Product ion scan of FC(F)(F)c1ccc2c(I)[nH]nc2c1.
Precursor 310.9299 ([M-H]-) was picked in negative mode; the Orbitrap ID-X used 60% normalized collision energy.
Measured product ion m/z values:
data = {115.0292: (5, "C7H3N2-"), 126.9040: (100, "I-"), 163.0101: (6, "C8HF2N2-"), 183.0161: (32, "C8H2F3N2-")}
